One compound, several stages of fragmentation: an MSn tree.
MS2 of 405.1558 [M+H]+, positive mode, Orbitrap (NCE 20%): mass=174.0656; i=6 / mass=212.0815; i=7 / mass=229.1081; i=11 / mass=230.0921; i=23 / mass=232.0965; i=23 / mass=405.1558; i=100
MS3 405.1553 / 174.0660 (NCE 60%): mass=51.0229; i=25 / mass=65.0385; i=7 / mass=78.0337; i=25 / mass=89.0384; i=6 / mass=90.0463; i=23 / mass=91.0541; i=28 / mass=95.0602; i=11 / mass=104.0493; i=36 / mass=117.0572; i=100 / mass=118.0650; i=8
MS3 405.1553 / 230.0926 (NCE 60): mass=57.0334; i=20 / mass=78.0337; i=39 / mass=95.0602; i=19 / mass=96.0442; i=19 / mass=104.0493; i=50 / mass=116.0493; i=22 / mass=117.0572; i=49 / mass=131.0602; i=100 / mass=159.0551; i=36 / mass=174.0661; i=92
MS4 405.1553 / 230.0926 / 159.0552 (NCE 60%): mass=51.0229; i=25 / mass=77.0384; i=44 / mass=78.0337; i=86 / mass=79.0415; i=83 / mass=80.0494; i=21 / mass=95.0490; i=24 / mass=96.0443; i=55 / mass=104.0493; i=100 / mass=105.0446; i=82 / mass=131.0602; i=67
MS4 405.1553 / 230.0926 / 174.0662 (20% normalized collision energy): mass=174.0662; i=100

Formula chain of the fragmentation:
C22H21N4O4+, minus C13H13NO3 gives C9H8N3O+
FORMULA	C22H20N4O4
SMILES	O=C(CC1COc2ccccc2O1)N1CC(n2nc(-c3ccncc3)ccc2=O)C1
